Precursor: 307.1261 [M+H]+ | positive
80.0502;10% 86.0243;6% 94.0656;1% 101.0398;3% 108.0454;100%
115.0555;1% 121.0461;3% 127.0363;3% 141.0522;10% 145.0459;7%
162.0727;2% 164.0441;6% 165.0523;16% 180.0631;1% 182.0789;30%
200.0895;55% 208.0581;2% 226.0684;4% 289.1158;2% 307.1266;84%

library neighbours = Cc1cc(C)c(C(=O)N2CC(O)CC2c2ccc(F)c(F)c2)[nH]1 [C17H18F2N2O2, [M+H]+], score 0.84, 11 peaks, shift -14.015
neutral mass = 306.1180
formula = C16H16F2N2O2
smiles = c1cc(F)cc(C2CC(O)CN2C(=O)c2[nH]ccc2C)c1F
instrument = Bruker timsTOF Pro 2
collision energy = 20/40/60 eV combined
ccs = 164.1
